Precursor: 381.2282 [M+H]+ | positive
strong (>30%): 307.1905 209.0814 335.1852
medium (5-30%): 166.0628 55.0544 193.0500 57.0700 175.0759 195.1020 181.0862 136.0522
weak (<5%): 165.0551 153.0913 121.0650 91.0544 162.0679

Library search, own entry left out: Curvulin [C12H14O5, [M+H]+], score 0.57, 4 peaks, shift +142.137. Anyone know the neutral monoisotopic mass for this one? 380.2199. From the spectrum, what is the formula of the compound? C21H32O6. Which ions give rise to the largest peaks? 335.1852 C19H27O5+; 307.1905 C18H27O4+; 209.0814 C11H13O4+. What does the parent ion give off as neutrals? C2H6O (ethanol) to 335.1852. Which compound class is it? Organooxygen compounds / Carbonyl compounds. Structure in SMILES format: CCCCCCCC(=O)c1cc(OC)c(OC)c(OC)c1CC(=O)OCC. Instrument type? Orbitrap ID-X. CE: NCE 15/20/60 merged.
